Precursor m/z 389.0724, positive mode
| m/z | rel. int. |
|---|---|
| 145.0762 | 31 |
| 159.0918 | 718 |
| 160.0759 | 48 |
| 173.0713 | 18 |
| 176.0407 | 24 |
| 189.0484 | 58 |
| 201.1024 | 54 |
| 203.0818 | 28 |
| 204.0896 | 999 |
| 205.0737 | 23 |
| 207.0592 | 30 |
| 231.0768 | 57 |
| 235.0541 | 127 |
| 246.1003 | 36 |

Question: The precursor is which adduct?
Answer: [M+H]+
Question: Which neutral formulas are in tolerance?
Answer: C19H17ClN2O3S (+0.7 ppm), C15H15F2N2O6P (+4.0 ppm), C10H21F4N2O3PS2 (-4.2 ppm); 108 CHNOPSFCl formulas within 5 ppm
Question: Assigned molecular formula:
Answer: C19H17ClN2O3S
Question: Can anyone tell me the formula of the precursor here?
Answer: C19H18ClN2O3S+
Question: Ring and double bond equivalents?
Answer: 12
Question: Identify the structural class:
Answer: Indoles and derivatives / Indolyl carboxylic acids and derivatives
Question: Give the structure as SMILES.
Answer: CC(=O)Nc1cccc2c1c(Sc1ccc(Cl)cc1)c(C)n2CC(=O)O
Question: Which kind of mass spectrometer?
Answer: Orbitrap ID-X
Question: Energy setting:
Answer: 60% (normalized)
